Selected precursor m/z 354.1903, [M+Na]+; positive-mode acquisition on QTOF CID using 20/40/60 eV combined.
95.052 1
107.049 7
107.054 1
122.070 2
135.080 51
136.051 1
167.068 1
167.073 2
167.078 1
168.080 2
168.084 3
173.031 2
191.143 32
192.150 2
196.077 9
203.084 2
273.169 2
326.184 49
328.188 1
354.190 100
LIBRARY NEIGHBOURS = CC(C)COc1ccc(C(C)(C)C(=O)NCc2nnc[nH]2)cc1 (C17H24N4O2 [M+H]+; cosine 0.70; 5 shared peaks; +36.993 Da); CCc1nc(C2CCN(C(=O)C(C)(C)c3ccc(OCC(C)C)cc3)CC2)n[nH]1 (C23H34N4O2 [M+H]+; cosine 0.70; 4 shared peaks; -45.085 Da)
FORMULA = C17H25N5O2
PRECURSOR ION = C17H25N5NaO2+
FRAGMENTS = 191.143 C13H19O+; 135.080 C9H11O+; 107.049 C7H7O+
RDBE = 8
SMILES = CC(C)COc1ccc(C(C)(C)C(=O)N(C)Cc2nnn[nH]2)cc1
